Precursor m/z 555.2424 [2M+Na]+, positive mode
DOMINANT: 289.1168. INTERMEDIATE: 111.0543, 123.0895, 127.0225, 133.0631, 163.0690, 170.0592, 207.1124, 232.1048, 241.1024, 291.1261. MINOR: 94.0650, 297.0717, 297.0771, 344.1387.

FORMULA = C13H18N2O4
FRAGMENTS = 289.1168 C13H18N2NaO4+, 207.1124 C11H15N2O2+, 133.0631 C7H10NaO+, 111.0543 C5H7N2O+
GROUPS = ester; amide; methoxy
SMILES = COC(=O)c1ncoc1CNC(=O)CCCC1CC1
INSTRUMENT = Bruker timsTOF Pro 2
COLLISION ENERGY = 60 eV
CCS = 227.9
